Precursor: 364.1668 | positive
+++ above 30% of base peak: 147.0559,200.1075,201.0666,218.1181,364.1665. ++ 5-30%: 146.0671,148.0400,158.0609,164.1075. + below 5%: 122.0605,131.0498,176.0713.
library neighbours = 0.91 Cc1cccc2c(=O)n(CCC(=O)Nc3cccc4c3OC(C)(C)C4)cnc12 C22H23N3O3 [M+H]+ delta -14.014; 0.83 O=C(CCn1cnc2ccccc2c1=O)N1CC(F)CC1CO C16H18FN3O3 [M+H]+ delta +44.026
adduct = [M+H]+
neutral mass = 363.1583
formula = C21H21N3O3
smiles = CC1(C)Cc2cccc(NC(=O)CCn3cnc4ccccc4c3=O)c2O1
name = N-(2,2-dimethyl-2,3-dihydro-1-benzofuran-7-yl)-3-(4-oxo-3,4-dihydroquinazolin-3-yl)propanamide
instrument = Bruker timsTOF Pro 2
collision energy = 20/40/60 eV combined
ccs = 194.3
